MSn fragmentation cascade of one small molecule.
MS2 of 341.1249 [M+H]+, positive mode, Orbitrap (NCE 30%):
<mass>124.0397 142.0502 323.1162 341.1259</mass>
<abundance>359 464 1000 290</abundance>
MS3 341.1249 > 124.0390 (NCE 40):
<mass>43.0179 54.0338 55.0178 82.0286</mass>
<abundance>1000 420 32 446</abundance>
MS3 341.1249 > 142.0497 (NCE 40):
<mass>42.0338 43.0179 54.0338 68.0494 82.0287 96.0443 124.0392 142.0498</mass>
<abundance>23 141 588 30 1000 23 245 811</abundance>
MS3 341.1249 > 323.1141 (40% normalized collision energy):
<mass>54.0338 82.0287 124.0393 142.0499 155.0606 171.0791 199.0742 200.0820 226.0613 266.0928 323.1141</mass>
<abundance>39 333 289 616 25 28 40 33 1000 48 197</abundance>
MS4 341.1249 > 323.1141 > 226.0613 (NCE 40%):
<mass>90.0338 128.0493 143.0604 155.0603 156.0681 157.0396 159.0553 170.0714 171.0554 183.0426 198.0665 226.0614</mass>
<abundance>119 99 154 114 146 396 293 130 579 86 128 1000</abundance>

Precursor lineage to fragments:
C17H17N4O4+ -(C11H11N3O2)-> C6H6NO2+
C17H17N4O4+ -(H2O)-> C17H15N4O3+ -(C5H7NO)-> C12H8N3O2+
1. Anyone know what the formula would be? C17H16N4O4
2. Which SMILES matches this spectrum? c1c(NC(=O)c2c(C)noc2C)cccc1-n1ncc(C(=O)O)c1C
